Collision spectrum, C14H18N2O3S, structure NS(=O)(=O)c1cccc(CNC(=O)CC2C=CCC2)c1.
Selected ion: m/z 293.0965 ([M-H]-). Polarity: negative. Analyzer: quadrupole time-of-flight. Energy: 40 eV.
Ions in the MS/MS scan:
<mz>79.9815 183.0236 211.0184 293.0966 146.0609 169.0196 156.0122 163.0873 210.0233 119.0610 147.0563 124.0763 185.0376 121.0759 227.0495 78.9734</mz>
<ab>100 95 77 65 43 43 40 31 30 27 22 22 20 12 11 11</ab>
